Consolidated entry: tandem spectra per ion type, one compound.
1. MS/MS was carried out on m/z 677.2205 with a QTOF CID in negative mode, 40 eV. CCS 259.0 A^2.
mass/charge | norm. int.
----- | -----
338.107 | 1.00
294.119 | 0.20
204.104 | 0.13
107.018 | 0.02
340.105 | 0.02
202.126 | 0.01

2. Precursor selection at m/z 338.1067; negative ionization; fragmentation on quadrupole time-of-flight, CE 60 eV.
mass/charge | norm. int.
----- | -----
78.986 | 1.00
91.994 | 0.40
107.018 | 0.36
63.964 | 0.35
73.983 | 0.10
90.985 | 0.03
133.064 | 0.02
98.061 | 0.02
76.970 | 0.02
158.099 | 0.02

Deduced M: 339.1139 from 677.2205 as [2M-H]-, 339.1140 from 338.1067 as [M-H]-.
Formula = C16H21NO5S
Fragments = from the [2M-H]- precursor, 338.107 C16H20NO5S-, 204.104 C12H14NO2-
Smiles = CC(C(=O)N1CCC(c2ccccc2C(=O)O)CC1)S(C)(=O)=O
